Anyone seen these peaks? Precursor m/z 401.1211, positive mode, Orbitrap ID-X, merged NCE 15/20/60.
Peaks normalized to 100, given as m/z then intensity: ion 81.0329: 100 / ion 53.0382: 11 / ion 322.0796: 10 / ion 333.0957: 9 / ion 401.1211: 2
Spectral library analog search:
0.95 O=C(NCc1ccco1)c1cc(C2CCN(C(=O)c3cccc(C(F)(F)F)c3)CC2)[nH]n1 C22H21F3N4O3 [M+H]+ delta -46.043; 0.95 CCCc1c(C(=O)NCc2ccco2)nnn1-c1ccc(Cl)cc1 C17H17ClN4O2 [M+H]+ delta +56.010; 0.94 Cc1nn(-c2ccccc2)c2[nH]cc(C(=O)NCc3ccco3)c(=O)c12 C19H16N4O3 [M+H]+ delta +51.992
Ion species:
[M+H]+
Which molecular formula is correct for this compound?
C20H15F3N4O2
Fragment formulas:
333.0957 C16H12F3N4O+; 81.0329 C5H5O+; 53.0382 C4H5+
Top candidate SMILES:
O=C(NCc1ccco1)c1cc2nc(-c3ccc(C)cc3)cc(C(F)(F)F)n2n1
